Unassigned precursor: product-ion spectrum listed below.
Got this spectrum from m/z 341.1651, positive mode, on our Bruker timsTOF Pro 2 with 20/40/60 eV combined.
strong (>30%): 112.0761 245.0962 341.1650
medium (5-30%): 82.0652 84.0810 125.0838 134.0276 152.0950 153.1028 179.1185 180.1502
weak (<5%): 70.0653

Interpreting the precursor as [M+H]+ gives M = 341.1651 - 1.0073, i.e. 340.1578 Da.
Formula: C15H24N4O3S, +2.7 ppm, RDBE 6 (one of 46 candidates at 10 ppm).
Formulas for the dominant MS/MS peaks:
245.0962 C10H17N2O3S+, loss of C5H8N2
180.1502 C10H18N3+, loss of C5H7NO3S
179.1185 C10H15N2O+, loss of C5H10N2O2S
153.1028 C8H13N2O+, loss of C7H12N2O2S
152.0950 C8H12N2O+, loss of C7H13N2O2S
134.0276 C4H8NO2S+, loss of C11H17N3O
112.0761 C6H10NO+, loss of C9H15N3O2S
84.0810 C5H10N+, loss of C10H15N3O3S
82.0652 C5H8N+, loss of C10H17N3O3S
Rough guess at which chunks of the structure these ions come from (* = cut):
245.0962 *CC1CCCN1C(=O)CN1CCCS1(=O)=O
180.1502 *N1CCCC1Cn1nc(C)cc1C
134.0276 *CN1CCCS1(=O)=O
84.0810 *CC1CCCN1*
The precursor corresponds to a C15H24N4O3S species with structure C1(Cn2nc(C)cc2C)CCCN1C(=O)CN1CCCS1(=O)=O.
